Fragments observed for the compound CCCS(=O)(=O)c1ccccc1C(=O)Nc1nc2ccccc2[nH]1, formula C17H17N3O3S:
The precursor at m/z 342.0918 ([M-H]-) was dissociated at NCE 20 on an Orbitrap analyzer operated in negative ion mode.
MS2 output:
107.017=10% <C3H7O2S-> / 132.056=65% <C7H6N3-> / 158.036=3% <C8H4N3O-> / 209.028=100% <C10H9O3S-> / 234.068=5% <C14H8N3O-> / 282.081=6% / 342.093=10%
